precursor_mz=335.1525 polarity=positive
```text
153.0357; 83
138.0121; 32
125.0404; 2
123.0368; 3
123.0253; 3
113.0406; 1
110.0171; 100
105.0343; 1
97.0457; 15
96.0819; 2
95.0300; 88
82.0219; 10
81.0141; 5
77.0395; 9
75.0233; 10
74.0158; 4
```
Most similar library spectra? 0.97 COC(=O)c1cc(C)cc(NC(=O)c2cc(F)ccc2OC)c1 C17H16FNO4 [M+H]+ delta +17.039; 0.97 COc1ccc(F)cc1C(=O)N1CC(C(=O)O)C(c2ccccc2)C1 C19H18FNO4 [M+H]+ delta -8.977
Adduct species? [M+H]+
What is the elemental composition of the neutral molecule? C16H19FN4O3
Annotated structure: COc1ccc(F)cc1C(=O)N1CCCC(O)(Cn2ccnn2)C1
MS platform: Bruker timsTOF Pro 2
Which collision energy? 60 eV
CCS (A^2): 174.0
